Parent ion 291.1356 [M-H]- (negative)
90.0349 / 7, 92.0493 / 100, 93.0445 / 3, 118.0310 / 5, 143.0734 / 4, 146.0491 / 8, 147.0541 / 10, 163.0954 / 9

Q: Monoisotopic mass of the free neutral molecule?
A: 292.1423
Q: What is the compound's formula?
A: C15H20N2O4
Q: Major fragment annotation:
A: 146.0491 C8H6N2O-; 118.0310 C7H4NO-; 92.0493 C6H6N-; 90.0349 C6H4N-
Q: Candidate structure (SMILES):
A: c1(C(=O)O)ccc(C(=O)N(CC)CC2CCCO2)nc1C
Q: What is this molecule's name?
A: 6-{ethyl[(oxolan-2-yl)methyl]carbamoyl}-2-methylpyridine-3-carboxylic acid
Q: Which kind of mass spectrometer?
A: Bruker timsTOF Pro 2
Q: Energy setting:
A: 60 eV
Q: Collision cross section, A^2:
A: 177.1
